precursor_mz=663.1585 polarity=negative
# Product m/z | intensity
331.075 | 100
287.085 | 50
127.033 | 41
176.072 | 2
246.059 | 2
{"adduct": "[2M-H]-", "formula": "C16H16N2O4S", "precursor_ion": "C32H31N4O8S2-", "fragments": "127.033 C5H7N2S-", "smiles": "c1sc(CCNC(=O)C2CCOc3ccccc32)nc1C(=O)O", "name": "2-{2-[(3,4-dihydro-2H-1-benzopyran-4-yl)formamido]ethyl}-1,3-thiazole-4-carboxylic acid", "instrument": "Bruker timsTOF Pro 2", "collision_energy": "20/40/60 eV combined", "ccs": "261.8"}
